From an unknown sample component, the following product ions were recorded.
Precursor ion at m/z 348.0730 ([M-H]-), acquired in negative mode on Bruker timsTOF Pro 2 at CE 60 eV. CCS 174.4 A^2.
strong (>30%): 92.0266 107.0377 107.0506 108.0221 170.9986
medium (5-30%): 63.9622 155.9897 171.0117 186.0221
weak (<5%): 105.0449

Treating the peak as [M-H]- leaves a neutral of 348.0730 + 1.0073 = 349.0803 Da.
We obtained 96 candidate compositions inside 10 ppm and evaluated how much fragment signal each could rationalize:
C17H19NO3S2 -1.0 ppm, 100%
C11H18F3NO6S -1.2 ppm, 100%
C14H17F2NO5S +2.1 ppm, 100%
C12H19F4NO2S2 +2.7 ppm, 97%
C10H16FN7O2S2 +3.4 ppm, 97%
Fragments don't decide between C14H17F2NO5S and C17H19NO3S2 here. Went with C14H17F2NO5S (+2.1 ppm, RDBE 6).
Assign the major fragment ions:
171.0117 C7H7O3S-, loss of C7H9F2NO2
108.0221 C6H4O2-, loss of C8H12F2NO3S
107.0506 C7H7O-, loss of C7H9F2NO4S
107.0377 C6H5NO-, loss of C8H11F2O4S
92.0266 C6H4O-, loss of C8H12F2NO4S
63.9622 O2S-, loss of C14H16F2NO3
Assigned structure c1cc(S(=O)(=O)NC2(C(=O)O)CCC(F)(F)CC2)ccc1OC; molecular formula C14H17F2NO5S.
